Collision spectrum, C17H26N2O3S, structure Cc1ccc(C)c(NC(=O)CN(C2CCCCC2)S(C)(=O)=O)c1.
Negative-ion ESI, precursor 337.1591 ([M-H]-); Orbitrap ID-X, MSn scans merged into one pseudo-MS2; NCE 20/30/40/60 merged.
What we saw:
STRONG, >30%:
259.1814 [C16H23N2O-] 120.0818 [C8H10N-] 216.0696 [C9H14NO3S-]
MEDIUM, 5-30%:
78.9853 [CH3O2S-] 337.1594 [C17H25N2O3S-] 60.9752 [CHOS-]
WEAK, <5%:
41.0031 [C2HO-] 63.9619 [O2S-] 130.0662 [C9H8N-]
